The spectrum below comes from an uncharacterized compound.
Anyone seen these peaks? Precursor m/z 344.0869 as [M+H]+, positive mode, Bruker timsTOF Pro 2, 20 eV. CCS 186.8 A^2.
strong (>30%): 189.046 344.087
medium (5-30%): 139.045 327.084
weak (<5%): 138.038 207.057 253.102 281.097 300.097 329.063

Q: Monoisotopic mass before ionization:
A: 343.0791
Q: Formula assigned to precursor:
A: C17H15FN3O2S+
Q: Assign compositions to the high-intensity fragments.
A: 329.063 C16H12FN3O2S+; 189.046 C10H6FN2O+; 139.045 C7H9NS+; 138.038 C7H8NS+
Q: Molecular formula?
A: C17H14FN3O2S
Q: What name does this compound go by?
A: 1-(2-fluorophenyl)-N-(4-methanesulfinylphenyl)-1H-pyrazole-3-carboxamide
Q: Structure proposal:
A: CS(=O)c1ccc(NC(=O)c2ccn(-c3ccccc3F)n2)cc1
